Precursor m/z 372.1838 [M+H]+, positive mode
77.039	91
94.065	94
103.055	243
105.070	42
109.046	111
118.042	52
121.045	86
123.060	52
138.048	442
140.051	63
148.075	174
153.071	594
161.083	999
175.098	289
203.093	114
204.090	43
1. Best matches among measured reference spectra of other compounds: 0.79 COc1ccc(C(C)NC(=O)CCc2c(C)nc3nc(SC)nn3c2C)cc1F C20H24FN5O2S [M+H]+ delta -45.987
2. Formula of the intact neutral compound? C19H22FN5O2
3. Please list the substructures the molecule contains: amide; methoxy; benzene ring; pyrimidine; aryl fluoride
4. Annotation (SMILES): COc1ccc(C(C)NC(=O)CCc2c(C)nc3ncnn3c2C)cc1F
5. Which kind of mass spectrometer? Bruker timsTOF Pro 2
6. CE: 60 eV
7. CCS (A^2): 173.4
